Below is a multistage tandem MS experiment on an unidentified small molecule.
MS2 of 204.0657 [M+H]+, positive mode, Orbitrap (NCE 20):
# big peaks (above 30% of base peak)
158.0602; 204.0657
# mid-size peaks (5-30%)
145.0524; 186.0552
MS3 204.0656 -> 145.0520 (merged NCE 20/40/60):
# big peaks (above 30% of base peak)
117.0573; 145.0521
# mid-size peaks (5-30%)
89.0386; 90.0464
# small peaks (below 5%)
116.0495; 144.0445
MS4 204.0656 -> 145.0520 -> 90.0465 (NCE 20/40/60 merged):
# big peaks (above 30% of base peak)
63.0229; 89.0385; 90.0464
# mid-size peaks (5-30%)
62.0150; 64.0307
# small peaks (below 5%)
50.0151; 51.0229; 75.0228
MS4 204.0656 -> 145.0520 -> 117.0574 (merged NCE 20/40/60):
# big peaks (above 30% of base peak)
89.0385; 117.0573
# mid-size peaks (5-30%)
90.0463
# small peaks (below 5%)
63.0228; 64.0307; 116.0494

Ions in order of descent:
C11H10NO3+ -(C2H3O2)-> C9H7NO+ -(C2HNO)-> C7H6+
C11H10NO3+ -(C2H3O2)-> C9H7NO+ -(CO)-> C8H7N+
1. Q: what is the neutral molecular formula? C11H9NO3
2. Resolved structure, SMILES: O=C(O)COc1cccc2cccnc12
